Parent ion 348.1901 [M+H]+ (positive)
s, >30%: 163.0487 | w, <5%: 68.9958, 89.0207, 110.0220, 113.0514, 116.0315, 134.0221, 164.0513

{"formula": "C16H24F3N3O2", "precursor_ion": "C16H25F3N3O2+", "smiles": "CC(C)C1OCCCC1C(=O)N(C)Cc1cn(C)nc1C(F)(F)F", "instrument": "Bruker timsTOF Pro 2", "collision_energy": "60 eV", "ccs": "173.3"}
